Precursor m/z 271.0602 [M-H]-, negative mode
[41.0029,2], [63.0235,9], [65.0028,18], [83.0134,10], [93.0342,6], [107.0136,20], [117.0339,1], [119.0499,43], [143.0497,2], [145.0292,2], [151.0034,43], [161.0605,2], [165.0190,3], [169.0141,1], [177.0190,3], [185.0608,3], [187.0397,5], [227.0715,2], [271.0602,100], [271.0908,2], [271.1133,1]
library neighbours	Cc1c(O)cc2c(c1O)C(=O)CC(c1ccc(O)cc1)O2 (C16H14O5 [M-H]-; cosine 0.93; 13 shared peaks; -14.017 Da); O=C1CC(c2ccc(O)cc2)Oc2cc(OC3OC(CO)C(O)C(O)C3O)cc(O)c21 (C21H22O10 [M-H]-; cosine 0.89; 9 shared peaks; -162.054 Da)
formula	C15H12O5
fragments	151.0034 C7H3O4-; 119.0499 C8H7O-; 107.0136 C6H3O2-
name	naringenin chalcone
smiles	O=C(C=Cc1ccc(O)cc1)c1c(O)cc(O)cc1O
reported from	Streptomyces venezuelae, Salvia xalapensis, Salvia leucantha and 10 more
instrument	Orbitrap ID-X
collision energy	stepped or merged NCE 20/45/60
